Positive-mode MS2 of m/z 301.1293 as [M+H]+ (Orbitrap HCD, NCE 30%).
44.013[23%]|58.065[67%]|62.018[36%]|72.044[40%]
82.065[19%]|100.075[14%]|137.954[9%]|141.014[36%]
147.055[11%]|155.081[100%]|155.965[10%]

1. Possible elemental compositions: C15H16N4O3 (-0.7 ppm), C14H24Cl2F2 (-1.0 ppm), C10H25ClN4S2 (+3.7 ppm), C10H19F3N4OS (-3.8 ppm); 19 CHNOPSFCl formulas within 5 ppm
2. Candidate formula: C15H16N4O3
3. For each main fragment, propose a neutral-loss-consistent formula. 155.081 C7H11N2O2+; 147.055 C8H7N2O+; 100.075 C5H10NO+; 82.065 C5H8N+; 72.044 C3H6NO+; 58.065 C3H8N+; 44.013 CH2NO+
4. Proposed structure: C(=O)(c1nnc(-c2ccccc2)o1)N1CC(C(=O)NCC)C1
5. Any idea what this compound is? N-ethyl-1-(5-phenyl-1,3,4-oxadiazole-2-carbonyl)azetidine-3-carboxamide
